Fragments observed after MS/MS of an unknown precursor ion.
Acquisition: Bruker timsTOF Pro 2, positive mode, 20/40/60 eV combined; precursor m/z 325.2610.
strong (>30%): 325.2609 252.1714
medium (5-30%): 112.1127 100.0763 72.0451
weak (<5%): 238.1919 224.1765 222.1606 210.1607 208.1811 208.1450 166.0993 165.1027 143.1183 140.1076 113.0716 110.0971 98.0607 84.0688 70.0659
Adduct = [M+H]+
Neutral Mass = 324.2525
Fragments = 252.1714 C13H22N3O2+; 224.1765 C12H22N3O+; 210.1607 C11H20N3O+; 208.1450 C11H18N3O+; 112.1127 C7H14N+; 100.0763 C5H10NO+; 72.0451 C3H6NO+; 70.0659 C4H8N+
Neutral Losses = C4H11N (diethylamine) to 252.1714
Formula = C17H32N4O2
Rdbe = 4
Smiles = C1(N2CCN(C(=O)N(CC)CC)CC2)CCCN(C(C)C)C1=O
